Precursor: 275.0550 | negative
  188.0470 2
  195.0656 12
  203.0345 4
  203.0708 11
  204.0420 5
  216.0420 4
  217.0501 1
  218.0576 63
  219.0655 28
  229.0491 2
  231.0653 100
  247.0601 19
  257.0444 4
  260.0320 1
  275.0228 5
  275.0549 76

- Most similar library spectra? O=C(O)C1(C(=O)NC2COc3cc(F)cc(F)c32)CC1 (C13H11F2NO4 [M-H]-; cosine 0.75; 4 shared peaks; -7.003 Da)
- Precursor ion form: [M-H]-
- Anyone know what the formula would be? C14H12O6
- What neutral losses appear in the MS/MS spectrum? CO (carbon monoxide) to 247.0601, CO2 (carbon dioxide) to 231.0653
- Write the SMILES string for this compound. c1(OC)cc(O)c2c(c1)C1(OC2=O)C(C)=CC(=O)C1O
- Title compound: Talaroflavone
- MS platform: Orbitrap ID-X
- Energy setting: NCE 20
